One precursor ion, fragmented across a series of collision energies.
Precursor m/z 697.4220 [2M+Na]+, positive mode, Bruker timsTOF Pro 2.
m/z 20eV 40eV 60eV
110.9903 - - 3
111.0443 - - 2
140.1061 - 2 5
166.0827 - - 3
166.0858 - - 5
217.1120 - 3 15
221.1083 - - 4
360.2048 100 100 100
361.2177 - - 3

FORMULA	C18H28FN3O2
SMILES	CC(C)CC(CO)NC(=O)NCC1CCN(c2ccc(F)cc2)C1
NAME	1-{[1-(4-fluorophenyl)pyrrolidin-3-yl]methyl}-3-(1-hydroxy-4-methylpentan-2-yl)urea
